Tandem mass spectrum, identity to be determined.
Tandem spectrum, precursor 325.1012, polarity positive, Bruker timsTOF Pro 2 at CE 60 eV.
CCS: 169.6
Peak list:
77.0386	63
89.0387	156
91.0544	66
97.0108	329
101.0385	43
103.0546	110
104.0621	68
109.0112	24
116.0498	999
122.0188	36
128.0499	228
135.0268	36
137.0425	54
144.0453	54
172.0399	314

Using [M+H]+, the arithmetic 325.1012 - 1.0073 gives 324.0939 Da for M.
Exam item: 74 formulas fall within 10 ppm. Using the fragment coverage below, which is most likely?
C15H17FN2O3S -1.4 ppm, 100%
C9H18FN6O2PS +1.7 ppm, 100%
C18H16N2O2S +2.1 ppm, 100%
C8H14F2N8O2S +3.3 ppm, 98%
C13H17ClN6S +4.7 ppm, 88%
Result: C18H16N2O2S (+2.1 ppm, RDBE 12). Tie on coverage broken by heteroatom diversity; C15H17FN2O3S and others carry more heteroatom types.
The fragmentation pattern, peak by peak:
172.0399 C10H6NO2+, loss of C8H11NS
144.0453 C9H6NO+, loss of C9H11NOS
137.0425 C8H9S+, loss of C10H8N2O2
128.0499 C9H6N+, loss of C9H11NO2S
116.0498 C8H6N+, loss of C10H11NO2S
97.0108 C5H5S+, loss of C13H12N2O2
77.0386 C6H5+, loss of C12H12N2O2S; phenyl
Note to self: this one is O=C(c1cc2ccccc2[nH]c1=O)N1CCCC1c1ccsc1, C18H16N2O2S.
